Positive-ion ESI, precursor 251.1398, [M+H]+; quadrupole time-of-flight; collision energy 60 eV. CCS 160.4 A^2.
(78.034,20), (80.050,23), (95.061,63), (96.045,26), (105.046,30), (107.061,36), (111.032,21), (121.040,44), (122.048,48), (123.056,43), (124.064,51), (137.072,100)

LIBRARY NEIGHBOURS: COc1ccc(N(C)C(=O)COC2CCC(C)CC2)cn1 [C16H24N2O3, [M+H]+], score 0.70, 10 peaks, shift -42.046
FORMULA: C13H18N2O3
FRAGMENTS: 137.072 C7H9N2O+, 124.064 C6H8N2O+, 95.061 C5H7N2+
SMILES: COc1ccc(N(C)C(=O)COCC2CC2)cn1
NAME: 2-(cyclopropylmethoxy)-N-(6-methoxypyridin-3-yl)-N-methylacetamide
